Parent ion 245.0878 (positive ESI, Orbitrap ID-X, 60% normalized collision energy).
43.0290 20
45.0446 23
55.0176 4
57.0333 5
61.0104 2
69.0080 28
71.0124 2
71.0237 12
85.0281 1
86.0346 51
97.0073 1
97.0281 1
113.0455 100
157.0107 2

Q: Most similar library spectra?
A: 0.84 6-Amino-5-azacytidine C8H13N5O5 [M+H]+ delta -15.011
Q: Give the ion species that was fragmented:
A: [M+H]+
Q: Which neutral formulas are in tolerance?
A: C6H14F2N4O2S (-0.1 ppm), C8H12N4O5 (-1.0 ppm), C7H18FN2O2PS (-2.2 ppm), C14H10F2N2 (-2.8 ppm), C9H13FN4OS (+4.6 ppm); 11 CHNOPSFCl formulas within 5 ppm
Q: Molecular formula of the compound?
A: C8H12N4O5
Q: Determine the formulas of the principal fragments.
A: 113.0455 C3H5N4O+; 57.0333 C3H5O+; 55.0176 C3H3O+
Q: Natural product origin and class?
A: Carbohydrates > Nucleosides
Q: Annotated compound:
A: 5-azacytidine
Q: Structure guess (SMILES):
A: Nc1ncn(C2OC(CO)C(O)C2O)c(=O)n1
Q: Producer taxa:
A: Streptomyces sparsogenes
